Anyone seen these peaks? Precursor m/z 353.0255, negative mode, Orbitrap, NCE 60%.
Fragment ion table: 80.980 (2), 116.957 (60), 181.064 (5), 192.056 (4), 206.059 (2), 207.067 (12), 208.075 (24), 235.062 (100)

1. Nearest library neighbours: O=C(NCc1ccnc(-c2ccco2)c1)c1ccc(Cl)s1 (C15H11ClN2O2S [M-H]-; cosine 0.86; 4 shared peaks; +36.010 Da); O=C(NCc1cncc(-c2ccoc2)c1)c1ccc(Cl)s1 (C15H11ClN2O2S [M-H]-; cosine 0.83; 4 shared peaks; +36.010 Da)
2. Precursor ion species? [M-H]-
3. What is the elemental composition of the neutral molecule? C17H11ClN4OS
4. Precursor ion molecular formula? C17H10ClN4OS-
5. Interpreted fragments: 235.062 C13H7N4O-; 208.075 C12H8N4-; 207.067 C12H7N4-; 192.056 C12H6N3-; 116.957 C4H2ClS-
6. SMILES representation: O=C(Nc1ccc(-c2nc3ccncc3[nH]2)cc1)c1cc(Cl)cs1
7. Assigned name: 4-chloro-N-(4-{3H-imidazo[4,5-c]pyridin-2-yl}phenyl)thiophene-2-carboxamide
